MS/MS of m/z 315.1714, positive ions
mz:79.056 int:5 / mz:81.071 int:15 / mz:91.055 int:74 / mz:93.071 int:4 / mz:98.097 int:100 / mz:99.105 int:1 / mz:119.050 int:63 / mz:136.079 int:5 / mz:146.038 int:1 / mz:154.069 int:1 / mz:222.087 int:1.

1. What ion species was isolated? [M+H-H2O]+
2. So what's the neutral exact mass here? 332.1736
3. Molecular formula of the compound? C18H24N2O4
4. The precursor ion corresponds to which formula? C18H23N2O3+
5. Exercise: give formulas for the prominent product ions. 119.050 C8H7O+; 98.097 C6H12N+; 93.071 C7H9+; 91.055 C7H7+; 81.071 C6H9+; 79.056 C6H7+
6. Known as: 1-{3-[(2-methylphenyl)formamido]propanamido}cyclohexane-1-carboxylic acid
7. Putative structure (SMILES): Cc1ccccc1C(=O)NCCC(=O)NC1(C(=O)O)CCCCC1
8. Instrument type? Bruker timsTOF Pro 2
9. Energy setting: 60 eV
10. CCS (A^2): 174.7
